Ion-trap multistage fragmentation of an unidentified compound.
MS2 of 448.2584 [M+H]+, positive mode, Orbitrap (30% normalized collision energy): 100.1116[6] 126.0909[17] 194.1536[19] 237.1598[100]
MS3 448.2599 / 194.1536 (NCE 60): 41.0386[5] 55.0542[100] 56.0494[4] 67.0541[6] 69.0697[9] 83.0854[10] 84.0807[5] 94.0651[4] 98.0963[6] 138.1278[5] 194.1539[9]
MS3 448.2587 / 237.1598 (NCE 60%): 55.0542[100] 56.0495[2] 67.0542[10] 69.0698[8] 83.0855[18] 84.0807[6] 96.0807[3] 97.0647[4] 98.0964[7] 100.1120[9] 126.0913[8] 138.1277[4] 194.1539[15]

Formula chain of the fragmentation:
C27H34N3O3+, minus C15H14N2O2 gives C12H20NO+
C27H34N3O3+, minus C14H13NO gives C13H21N2O2+
{"formula": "C27H33N3O3", "smiles": "CC1CCN(C(=O)C2CCN(C(=O)Nc3cccc(-c4ccc5c(c4)CCO5)c3)CC2)CC1"}
